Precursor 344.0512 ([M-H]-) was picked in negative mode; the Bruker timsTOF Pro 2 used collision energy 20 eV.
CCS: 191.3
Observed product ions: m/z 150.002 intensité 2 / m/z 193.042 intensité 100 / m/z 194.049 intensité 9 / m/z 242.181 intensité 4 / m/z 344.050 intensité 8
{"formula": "C16H12FN3O3S", "rdbe": "12", "groups": "amide; benzene ring; furan; thiazole; aryl fluoride", "smiles": "O=C(CNC(=O)c1cnc(-c2ccco2)s1)Nc1ccc(F)cc1"}
